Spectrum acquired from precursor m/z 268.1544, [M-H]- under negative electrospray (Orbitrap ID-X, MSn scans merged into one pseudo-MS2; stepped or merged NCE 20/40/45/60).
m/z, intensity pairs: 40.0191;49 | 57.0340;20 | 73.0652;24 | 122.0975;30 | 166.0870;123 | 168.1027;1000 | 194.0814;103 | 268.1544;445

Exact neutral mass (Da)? 269.1627
State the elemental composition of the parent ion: C14H22NO4-
Interpreted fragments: 194.0814 C10H12NO3-, 168.1027 C9H14NO2-, 166.0870 C9H12NO2-, 40.0191 C2H2N-
Fragment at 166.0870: C9H12NO2-
Which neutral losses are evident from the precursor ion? C5H8O2 (a Boc group, as isobutene + CO2) to 168.1027
Composition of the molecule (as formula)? C14H23NO4
Calc. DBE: 4
Which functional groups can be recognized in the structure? carboxylic acid; carbamate; pyrrolidine
Structure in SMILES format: CC(C)(C)OC(=O)N1CC2(CCCC2)CC1C(=O)O
Compound: (S)-2-(tert-Butoxycarbonyl)-2-azaspiro[4.4]nonane-3-carboxylic acid
